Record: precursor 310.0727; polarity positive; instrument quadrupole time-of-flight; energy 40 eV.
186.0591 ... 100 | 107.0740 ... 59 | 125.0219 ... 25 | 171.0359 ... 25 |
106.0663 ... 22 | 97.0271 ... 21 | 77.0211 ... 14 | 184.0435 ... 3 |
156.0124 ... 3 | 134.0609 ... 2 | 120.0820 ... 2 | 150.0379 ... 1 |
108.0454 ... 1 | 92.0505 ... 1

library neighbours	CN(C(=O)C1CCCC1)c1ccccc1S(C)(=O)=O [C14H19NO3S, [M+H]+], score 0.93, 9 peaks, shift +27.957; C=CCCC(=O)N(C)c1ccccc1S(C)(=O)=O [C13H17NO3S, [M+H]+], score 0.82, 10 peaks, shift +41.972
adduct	[M+H]+
candidate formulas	C12H14F3NO3S (+2.5 ppm), C6H15F3N5O2PS (+5.8 ppm), C6H15Cl2F2N7O (-9.4 ppm); 59 CHNOPSFCl formulas within 10 ppm
formula	C12H14F3NO3S
name	4,4,4-trifluoro-N-(2-methanesulfonylphenyl)-N-methylbutanamide
smiles	CN(C(=O)CCC(F)(F)F)c1ccccc1S(C)(=O)=O
